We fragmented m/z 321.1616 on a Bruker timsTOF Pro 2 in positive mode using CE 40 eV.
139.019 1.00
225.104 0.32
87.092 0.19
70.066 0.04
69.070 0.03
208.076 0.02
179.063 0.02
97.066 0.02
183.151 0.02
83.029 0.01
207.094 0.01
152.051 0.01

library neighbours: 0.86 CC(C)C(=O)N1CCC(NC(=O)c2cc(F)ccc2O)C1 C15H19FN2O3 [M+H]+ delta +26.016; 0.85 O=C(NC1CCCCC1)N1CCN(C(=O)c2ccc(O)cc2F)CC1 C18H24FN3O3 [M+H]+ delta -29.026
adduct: [M+H]+
candidate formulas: C12H24F4N2OS (-0.7 ppm), C17H21FN2O3 (+2.2 ppm), C14H25ClF4O (+4.1 ppm), C17H24N2O2S (-4.8 ppm); 35 CHNOPSFCl formulas within 10 ppm
formula: C17H21FN2O3
fragments: 225.104 C11H14FN2O2+, 139.019 C7H4FO2+, 87.092 C4H11N2+, 70.066 C4H8N+, 69.070 C5H9+
diagnostic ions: 70.066 = pyrrolinium (proline/pyrrolidine immonium)
smiles: O=C(NC1CCN(C(=O)C2CCCC2)C1)c1ccc(O)cc1F
name: N-(1-cyclopentanecarbonylpyrrolidin-3-yl)-2-fluoro-4-hydroxybenzamide
